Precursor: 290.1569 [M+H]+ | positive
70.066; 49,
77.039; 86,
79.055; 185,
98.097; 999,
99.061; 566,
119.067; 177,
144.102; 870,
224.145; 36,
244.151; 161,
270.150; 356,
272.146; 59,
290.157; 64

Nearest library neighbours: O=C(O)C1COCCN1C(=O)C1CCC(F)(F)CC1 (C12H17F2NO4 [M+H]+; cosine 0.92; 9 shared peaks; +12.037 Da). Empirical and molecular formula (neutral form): C14H21F2NO3. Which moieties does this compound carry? carboxylic acid; amide; piperidine. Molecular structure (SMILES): CC1CCCN(C(=O)C2CCC(F)(F)CC2)C1C(=O)O. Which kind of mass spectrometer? Bruker timsTOF Pro 2. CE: stepped 20/40/60 eV. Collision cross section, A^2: 164.6.
